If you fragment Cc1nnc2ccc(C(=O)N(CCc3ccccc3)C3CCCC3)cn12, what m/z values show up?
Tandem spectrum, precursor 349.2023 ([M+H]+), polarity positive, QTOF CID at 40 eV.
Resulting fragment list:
110.0719:6 133.0640:29 134.0717:19 162.0668:71 177.0784:8 188.1443:9 281.1407:100 349.2035:39
